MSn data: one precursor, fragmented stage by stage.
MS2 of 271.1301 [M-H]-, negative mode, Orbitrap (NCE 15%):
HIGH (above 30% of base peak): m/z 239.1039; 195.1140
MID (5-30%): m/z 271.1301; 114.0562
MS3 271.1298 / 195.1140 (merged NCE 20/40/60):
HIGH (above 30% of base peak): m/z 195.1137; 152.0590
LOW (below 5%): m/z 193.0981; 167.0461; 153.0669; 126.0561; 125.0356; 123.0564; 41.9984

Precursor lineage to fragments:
C12H19N2O5-, minus C2H4O3 gives C10H15N2O2-
- Based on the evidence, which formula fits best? C12H20N2O5
- Please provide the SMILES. COC(=O)NC(C(=O)N1CCCC1C(=O)O)C(C)C
